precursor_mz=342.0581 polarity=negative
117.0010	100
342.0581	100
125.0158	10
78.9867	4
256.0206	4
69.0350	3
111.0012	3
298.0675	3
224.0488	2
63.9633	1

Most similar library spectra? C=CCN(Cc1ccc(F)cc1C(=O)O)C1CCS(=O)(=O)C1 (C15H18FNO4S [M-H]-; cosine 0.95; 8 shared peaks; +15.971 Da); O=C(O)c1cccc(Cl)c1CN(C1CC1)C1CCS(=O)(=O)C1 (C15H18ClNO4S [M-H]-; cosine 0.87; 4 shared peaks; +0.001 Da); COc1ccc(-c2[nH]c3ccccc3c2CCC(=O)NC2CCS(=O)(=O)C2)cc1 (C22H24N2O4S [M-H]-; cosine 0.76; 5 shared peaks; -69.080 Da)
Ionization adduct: [M-H]-
Possible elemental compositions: C15H18ClNO4S (+2.5 ppm), C15H11FN5O2P (+5.6 ppm), C11H14FN7OS2 (-9.2 ppm); 97 CHNOPSFCl formulas within 10 ppm
Composition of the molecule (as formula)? C15H18ClNO4S
Molecular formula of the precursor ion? C15H17ClNO4S-
2D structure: C=CCN(Cc1c(Cl)cccc1C(=O)O)C1CCS(=O)(=O)C1
MS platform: Bruker timsTOF Pro 2
Collision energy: 20 eV
CCS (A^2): 173.5
